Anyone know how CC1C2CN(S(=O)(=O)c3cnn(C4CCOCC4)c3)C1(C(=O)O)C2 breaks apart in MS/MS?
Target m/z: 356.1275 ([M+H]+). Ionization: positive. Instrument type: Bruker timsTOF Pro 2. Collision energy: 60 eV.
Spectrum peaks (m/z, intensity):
77.040:19[C6H5+] 79.054:23[C6H7+] 80.049:42[C5H6N+] 81.045:23[C4H5N2+] 81.058:12[C5H7N+] 83.024:11 83.049:21[C5H7O+] 85.066:21[C5H9O+] 94.066:65[C6H8N+] 95.024:16 95.062:10[C5H7N2+] 96.082:68[C6H10N+] 106.066:10[C7H8N+] 114.997:71[C3H3N2OS+] 124.076:18[C7H10NO+] 130.992:100[C3H3N2O2S+]
CCS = 180.6
